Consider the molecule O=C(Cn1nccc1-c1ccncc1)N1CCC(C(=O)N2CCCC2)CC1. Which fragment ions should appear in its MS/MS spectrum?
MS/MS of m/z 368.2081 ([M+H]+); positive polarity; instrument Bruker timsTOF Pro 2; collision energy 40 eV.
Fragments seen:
# intense (> 30 %)
158.0718 [C9H8N3+], 368.2087 [C20H26N5O2+]
# moderate (5–30 %)
72.0816 [C4H10N+], 82.0660 [C5H8N+], 96.0813 [C6H10N+], 112.0762 [C6H10NO+], 126.0919 [C7H12NO+], 131.0611, 183.1500 [C10H19N2O+], 186.0670 [C10H8N3O+], 195.1498 [C11H19N2O+], 215.0937 [C11H11N4O+], 269.1405 [C15H17N4O+], 297.1352 [C16H17N4O2+]
# faint (≤ 5 %)
84.0818 [C5H10N+], 124.0762 [C7H10NO+], 166.1234 [C10H16NO+], 181.1343 [C10H17N2O+]
Ion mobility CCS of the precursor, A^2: 190.5
